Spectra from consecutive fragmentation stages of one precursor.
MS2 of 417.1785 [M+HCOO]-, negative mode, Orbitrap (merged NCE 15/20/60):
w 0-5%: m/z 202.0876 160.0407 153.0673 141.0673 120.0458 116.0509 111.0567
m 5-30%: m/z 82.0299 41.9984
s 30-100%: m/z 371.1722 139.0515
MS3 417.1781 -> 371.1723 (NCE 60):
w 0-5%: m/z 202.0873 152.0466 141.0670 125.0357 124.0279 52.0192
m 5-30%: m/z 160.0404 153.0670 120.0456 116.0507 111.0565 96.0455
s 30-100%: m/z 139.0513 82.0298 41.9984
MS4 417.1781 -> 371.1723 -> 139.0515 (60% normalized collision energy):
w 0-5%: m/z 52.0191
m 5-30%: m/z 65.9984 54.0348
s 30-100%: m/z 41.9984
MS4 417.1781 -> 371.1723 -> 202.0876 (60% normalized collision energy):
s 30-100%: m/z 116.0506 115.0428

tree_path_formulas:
C20H25N4O6- -(CH2O2)-> C19H23N4O4- -(C13H16N2O2)-> C6H7N2O2-
C20H25N4O6- -(CH2O2)-> C19H23N4O4- -(C7H11N3O2)-> C12H12NO2-
Q: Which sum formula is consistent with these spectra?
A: C19H24N4O4
Q: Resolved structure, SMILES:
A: CC(C)C(NC(=O)c1ccccc1)C(=O)NCc1cc(=O)n(C)c(=O)n1C
